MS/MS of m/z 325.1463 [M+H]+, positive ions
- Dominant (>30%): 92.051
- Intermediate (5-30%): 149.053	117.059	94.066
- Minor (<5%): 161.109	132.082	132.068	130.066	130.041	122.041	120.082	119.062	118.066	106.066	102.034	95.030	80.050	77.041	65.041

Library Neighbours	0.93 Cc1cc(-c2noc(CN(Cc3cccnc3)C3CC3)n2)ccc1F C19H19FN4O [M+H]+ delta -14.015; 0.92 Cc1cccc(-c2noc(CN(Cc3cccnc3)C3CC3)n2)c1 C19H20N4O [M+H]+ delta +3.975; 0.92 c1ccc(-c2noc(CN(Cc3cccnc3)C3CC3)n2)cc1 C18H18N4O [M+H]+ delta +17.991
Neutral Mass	324.1386
Candidate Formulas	C15H26F2OS2 (-0.9 ppm), C18H17FN4O (+1.2 ppm), C18H25FS2 (+2.6 ppm), C11H22FN4O4P (+8.5 ppm); 45 CHNOPSFCl formulas within 10 ppm
Formula	C18H17FN4O
Fragments	149.053 C8H6FN2+; 95.030 C6H4F+
Rdbe	12
Smiles	Fc1ccccc1-c1noc(CN(Cc2cccnc2)C2CC2)n1
Instrument	Bruker timsTOF Pro 2
Collision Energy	60 eV
Ccs	172.6
